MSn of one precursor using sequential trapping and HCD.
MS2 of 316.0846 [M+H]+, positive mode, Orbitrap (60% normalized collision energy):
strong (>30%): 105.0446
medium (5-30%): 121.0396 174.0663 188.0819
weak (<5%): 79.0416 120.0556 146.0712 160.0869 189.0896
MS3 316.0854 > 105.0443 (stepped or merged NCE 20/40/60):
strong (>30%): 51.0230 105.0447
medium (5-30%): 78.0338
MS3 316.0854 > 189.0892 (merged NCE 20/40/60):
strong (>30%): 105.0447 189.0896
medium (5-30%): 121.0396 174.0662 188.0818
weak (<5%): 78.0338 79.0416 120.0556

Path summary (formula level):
C16H15ClN3O2+ -(C6H4ClO)-> C10H11N3O+
formula	C16H14ClN3O2
smiles	CC(C)(Oc1ccc(Cl)cc1)c1nc(-c2ccncc2)no1
